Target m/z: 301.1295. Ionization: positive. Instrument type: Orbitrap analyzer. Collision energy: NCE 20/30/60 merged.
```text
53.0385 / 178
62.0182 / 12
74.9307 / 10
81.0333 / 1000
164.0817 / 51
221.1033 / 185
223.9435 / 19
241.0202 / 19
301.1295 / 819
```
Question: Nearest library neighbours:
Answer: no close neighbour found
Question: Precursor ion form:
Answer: [M+H]+
Question: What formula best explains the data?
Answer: C15H16N4O3
Question: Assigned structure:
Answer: c1coc(CNc2c(C)cnc3c2c(=O)n(C)c(=O)n3C)c1
